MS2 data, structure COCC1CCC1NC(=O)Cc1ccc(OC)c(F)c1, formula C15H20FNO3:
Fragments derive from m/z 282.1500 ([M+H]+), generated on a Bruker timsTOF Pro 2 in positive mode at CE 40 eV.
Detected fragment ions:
139.056:999[C8H8FO+] 105.034:55[C7H5O+] 84.081:167[C5H10N+] 77.039:42[C6H5+] 67.054:110[C5H7+]
